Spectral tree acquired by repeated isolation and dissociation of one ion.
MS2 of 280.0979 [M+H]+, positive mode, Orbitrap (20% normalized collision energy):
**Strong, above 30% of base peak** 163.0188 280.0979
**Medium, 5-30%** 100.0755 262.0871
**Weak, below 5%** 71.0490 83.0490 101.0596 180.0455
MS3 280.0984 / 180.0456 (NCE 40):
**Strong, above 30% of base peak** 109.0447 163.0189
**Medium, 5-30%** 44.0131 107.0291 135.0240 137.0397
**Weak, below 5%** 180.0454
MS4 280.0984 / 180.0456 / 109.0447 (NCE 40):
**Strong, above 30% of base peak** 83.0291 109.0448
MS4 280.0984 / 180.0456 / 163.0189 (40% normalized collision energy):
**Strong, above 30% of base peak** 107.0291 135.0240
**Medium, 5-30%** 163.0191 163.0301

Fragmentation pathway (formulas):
C14H15FNO4+, minus C5H8O2 gives C9H7FNO2+, minus C2HNO2 gives C7H6F+
C14H15FNO4+, minus C5H8O2 gives C9H7FNO2+, minus H3N gives C9H4FO2+
- Determine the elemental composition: C14H14FNO4
- Annotation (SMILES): O=C(NC1(CO)CCOC1)c1cc(F)cc2ccoc12
